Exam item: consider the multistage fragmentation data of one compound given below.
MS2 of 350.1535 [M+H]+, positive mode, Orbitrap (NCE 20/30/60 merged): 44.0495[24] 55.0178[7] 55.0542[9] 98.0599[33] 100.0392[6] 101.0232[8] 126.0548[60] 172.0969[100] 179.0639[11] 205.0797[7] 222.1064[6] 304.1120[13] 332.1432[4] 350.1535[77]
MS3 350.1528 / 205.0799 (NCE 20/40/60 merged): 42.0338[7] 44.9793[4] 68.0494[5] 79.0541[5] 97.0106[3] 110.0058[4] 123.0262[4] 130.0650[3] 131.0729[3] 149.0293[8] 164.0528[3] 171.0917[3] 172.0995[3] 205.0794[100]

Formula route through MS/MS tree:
C17H24N3O3S+, minus C6H11NO3 gives C11H13N2S+
1. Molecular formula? C17H23N3O3S
2. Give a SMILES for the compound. CCOC(=O)CCC(=O)NCCn1nc(C)c(-c2ccsc2)c1C
